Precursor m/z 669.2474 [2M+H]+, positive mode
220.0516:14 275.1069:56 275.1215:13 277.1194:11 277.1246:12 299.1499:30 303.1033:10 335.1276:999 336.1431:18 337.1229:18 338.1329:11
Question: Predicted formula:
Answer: C16H19ClN4O2
Question: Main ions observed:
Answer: 299.1499 C16H19N4O2+
Question: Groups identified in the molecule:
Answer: amide, methoxy, benzene ring, aryl chloride
Question: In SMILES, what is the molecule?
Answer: COCC(=O)Nc1cc(-c2nnc3n2CCCCC3)ccc1Cl
Question: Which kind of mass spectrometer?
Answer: Bruker timsTOF Pro 2
Question: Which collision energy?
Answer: 60 eV
Question: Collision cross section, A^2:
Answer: 250.1
